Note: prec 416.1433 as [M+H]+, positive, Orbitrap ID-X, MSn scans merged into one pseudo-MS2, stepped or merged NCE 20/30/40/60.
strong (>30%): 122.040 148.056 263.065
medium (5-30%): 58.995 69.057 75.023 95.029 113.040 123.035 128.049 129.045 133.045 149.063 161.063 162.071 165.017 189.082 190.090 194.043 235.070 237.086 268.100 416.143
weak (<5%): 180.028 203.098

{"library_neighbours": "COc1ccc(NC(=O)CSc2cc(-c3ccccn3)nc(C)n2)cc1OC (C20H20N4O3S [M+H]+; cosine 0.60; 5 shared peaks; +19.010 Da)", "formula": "C21H22FN3O3S", "precursor_ion": "C21H23FN3O3S+", "groups": "amide, methoxy, thioether, benzene ring, aryl fluoride", "smiles": "COc1ccc(NC(=O)CSC2=NC(C)(C)N=C2c2cccc(F)c2)cc1OC"}
